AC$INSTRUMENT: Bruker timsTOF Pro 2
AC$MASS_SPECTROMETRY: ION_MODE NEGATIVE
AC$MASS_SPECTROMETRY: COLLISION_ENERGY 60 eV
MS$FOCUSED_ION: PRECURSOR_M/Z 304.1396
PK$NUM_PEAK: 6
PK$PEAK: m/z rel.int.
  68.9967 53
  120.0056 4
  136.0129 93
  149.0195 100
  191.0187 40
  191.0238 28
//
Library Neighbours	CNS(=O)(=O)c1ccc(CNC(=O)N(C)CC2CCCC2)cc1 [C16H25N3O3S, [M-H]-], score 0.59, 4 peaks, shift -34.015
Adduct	[M-H]-
Neutral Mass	305.1463
Formula	C12H18F3N5O
Precursor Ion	C12H17F3N5O-
Smiles	C(F)(F)(F)c1n[nH]c(CNC(=O)N2CC(C)CC(C)C2)n1
